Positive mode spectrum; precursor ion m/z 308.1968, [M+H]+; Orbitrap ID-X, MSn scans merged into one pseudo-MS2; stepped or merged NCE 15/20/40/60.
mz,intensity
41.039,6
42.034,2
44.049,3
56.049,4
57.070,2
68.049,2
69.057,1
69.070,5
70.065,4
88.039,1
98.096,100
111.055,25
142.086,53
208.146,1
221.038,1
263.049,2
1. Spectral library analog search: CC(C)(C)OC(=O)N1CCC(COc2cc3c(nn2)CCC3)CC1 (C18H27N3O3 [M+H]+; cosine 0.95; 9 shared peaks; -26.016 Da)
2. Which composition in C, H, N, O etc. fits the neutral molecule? C16H25N3O3
3. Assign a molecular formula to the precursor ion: C16H26N3O3+
4. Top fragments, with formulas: 142.086 C7H12NO2+; 111.055 C5H7N2O+; 98.096 C6H12N+
5. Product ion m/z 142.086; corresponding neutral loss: C9H14N2O
6. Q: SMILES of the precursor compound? C1CN(C(=O)OC(C)(C)C)CCC1COc1ccc(C)nn1
